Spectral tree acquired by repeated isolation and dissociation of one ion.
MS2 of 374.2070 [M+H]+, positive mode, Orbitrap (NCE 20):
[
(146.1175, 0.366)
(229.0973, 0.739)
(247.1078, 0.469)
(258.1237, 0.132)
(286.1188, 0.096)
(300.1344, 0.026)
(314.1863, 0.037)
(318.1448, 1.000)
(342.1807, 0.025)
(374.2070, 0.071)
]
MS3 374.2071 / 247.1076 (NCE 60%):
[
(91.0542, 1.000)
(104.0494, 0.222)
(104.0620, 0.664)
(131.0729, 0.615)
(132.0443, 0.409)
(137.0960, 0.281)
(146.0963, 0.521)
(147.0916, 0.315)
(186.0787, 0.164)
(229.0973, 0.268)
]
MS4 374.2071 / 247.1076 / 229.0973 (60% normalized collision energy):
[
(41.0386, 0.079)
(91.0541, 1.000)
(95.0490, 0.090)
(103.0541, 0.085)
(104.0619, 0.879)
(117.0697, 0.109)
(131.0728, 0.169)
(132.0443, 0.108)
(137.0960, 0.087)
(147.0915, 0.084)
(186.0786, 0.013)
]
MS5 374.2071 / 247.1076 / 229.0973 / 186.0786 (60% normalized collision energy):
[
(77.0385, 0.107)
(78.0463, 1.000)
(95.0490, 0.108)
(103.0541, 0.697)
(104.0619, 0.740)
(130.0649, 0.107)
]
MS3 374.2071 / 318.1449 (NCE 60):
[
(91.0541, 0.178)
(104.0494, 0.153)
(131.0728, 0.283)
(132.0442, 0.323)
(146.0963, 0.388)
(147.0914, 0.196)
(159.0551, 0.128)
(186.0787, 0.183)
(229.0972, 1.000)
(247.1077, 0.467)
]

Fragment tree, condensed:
C20H28N3O4+, minus C4H8 gives C16H20N3O4+
- Elemental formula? C20H27N3O4
- Which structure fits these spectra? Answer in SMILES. CCC(C)N(CC(=O)OC)C(=O)c1nn(-c2ccc(C(C)C)cc2)cc1O
